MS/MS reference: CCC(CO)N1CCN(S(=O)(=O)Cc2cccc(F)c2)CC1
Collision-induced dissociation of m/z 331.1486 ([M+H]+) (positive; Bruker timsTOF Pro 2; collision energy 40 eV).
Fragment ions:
>30% | 109.045, 127.124
5-30% | 145.040
<5% | 83.029, 84.068, 85.076, 98.096, 157.133
